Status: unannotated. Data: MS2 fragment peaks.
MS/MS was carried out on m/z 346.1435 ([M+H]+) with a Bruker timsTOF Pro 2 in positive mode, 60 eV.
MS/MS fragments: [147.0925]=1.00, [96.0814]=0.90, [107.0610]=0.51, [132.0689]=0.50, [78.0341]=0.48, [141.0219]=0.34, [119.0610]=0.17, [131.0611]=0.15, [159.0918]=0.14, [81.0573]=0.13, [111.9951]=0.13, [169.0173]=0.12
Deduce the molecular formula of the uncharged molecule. C17H20ClN5O. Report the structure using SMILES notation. O=C(CN1CCC(CNc2ccccn2)C1)Nc1ccc(Cl)cn1.
